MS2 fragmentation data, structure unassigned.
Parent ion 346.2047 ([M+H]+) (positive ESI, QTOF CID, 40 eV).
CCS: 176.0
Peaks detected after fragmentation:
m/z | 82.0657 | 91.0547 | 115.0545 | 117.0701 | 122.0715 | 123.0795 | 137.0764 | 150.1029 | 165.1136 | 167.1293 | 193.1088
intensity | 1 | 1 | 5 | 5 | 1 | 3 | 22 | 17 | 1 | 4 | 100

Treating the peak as [M+H]+ leaves a neutral of 346.2047 - 1.0073 = 345.1974 Da.
Taking C18H24FN5O from the 26 candidates at 10 ppm (+2.7 ppm error, RDBE 9).
Candidate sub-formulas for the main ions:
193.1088 C9H13N4O+, loss of C9H12FN
167.1293 C8H15N4+, loss of C10H10FNO
150.1029 C8H12N3+, loss of C10H13FN2O
137.0764 C9H10F+, loss of C9H15N5O
117.0701 C9H9+, loss of C9H16FN5O
115.0545 C9H7+, loss of C9H18FN5O
Cleavage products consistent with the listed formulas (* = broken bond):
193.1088 *C(=O)N1CCC(c2nncn2C)CC1
167.1293 *N1CCC(c2nncn2C)CC1
150.1029 *CCC(CC*)c1nncn1C
137.0764 *C(C)c1ccc(C)c(F)c1
Solution: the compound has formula C18H24FN5O and SMILES Cc1ccc(C(C)NC(=O)N2CCC(c3nncn3C)CC2)cc1F.
Exact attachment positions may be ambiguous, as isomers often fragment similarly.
